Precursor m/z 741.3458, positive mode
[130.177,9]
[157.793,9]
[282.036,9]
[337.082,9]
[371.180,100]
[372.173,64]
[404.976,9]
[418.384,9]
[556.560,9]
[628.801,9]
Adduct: [2M+H]+
Formula: C16H26N4O4S
Instrument: Bruker timsTOF Pro 2
Collision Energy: 20 eV
Ccs: 262.5
